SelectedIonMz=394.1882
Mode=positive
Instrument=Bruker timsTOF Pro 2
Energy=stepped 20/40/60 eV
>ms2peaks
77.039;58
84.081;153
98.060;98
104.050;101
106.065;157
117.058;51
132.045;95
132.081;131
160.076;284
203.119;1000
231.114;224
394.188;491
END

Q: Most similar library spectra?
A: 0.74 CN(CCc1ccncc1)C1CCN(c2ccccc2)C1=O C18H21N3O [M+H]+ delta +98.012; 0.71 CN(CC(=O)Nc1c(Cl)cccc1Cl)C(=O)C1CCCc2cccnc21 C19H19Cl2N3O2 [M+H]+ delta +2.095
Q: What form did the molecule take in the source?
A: [M+H]+
Q: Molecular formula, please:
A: C21H23N5O3
Q: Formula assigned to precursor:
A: C21H24N5O3+
Q: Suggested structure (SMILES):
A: CCN(C(=O)c1cc(Cn2cc(C)cn2)on1)C1CCN(c2ccccc2)C1=O
